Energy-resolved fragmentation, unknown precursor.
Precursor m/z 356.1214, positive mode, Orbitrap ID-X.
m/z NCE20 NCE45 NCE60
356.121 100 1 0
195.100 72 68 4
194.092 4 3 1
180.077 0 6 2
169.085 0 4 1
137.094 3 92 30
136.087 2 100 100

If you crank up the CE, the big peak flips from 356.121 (C16H17F3N3O3+) to 136.087 (C7H10N3+).
Question: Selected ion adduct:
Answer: [M+H]+
Question: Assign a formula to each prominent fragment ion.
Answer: 137.094 C7H11N3+, 136.087 C7H10N3+
Question: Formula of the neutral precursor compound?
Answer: C16H16F3N3O3
Question: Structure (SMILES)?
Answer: C1(C(=O)OC)CCc2nnc(COc3cccc(C(F)(F)F)c3)n2C1
